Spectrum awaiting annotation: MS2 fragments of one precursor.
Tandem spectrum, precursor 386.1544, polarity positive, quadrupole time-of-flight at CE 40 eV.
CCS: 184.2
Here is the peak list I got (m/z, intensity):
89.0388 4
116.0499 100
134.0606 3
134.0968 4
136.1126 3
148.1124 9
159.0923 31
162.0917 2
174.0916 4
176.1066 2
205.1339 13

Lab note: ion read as [M+H]+, so M = 386.1544 - 1.0073 = 385.1471 Da.
Formula: C20H23N3O3S, +2.9 ppm, RDBE 11 (one of 101 candidates at 10 ppm).
Key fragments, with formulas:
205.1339 C12H17N2O+, loss of C8H7NO2S
174.0916 C11H12NO+, loss of C9H12N2O2S
159.0923 C10H11N2+, loss of C10H13NO3S
148.1124 C10H14N+, loss of C10H10N2O3S
116.0499 C8H6N+, loss of C12H18N2O3S
Proposed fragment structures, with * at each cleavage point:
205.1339 *N(C)CC(=O)N(CC)c1ccccc1C
174.0916 *CC(=O)N(CC)c1ccccc1C
116.0499 *Cc1ccc(C#N)cc1
Answer: C20H23N3O3S, CCN(C(=O)CN(C)S(=O)(=O)Cc1ccc(C#N)cc1)c1ccccc1C
